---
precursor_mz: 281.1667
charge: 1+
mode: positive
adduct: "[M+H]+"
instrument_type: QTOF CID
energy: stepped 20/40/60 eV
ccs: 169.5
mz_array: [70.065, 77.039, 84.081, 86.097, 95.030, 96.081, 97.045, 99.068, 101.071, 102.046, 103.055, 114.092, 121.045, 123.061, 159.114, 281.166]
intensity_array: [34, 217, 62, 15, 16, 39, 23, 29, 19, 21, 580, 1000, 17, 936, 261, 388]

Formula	C15H21FN2O2
Smiles	CC1CN(CC(=O)NC(C)c2ccc(F)cc2)CCO1
